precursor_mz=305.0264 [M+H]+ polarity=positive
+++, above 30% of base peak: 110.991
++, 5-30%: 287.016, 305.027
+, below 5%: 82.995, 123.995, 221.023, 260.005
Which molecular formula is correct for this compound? C13H9ClN4OS. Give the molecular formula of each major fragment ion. 287.016 C13H8ClN4S+, 110.991 C5H3OS+, 82.995 C4H3S+. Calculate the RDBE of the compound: 11. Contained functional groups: amide; benzene ring; thiophene; aryl chloride. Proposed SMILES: O=C(Nc1cc(Cl)ccc1-n1cncn1)c1cccs1. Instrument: Bruker timsTOF Pro 2. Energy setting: 20/40/60 eV combined. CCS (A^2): 167.2.
